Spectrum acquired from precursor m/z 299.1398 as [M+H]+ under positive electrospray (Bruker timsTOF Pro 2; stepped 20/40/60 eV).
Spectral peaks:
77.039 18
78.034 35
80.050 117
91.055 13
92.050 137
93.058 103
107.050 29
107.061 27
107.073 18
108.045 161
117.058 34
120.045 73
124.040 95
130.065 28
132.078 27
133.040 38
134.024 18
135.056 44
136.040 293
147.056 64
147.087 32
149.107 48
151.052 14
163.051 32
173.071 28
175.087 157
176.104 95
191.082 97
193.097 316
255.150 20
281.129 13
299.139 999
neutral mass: 298.1317
precursor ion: C17H19N2O3+
formula: C17H18N2O3
smiles: CC1CN(Cc2ncccc2C(=O)O)Cc2ccccc2O1
